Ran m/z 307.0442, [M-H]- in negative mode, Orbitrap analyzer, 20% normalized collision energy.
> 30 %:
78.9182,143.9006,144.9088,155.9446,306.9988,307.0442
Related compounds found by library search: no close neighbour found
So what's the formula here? C14H17BrN2O
Exercise: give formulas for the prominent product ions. 78.9182 Br-
Note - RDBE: 7
Give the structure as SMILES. O=C(NCCC1=CCCCC1)c1cncc(Br)c1
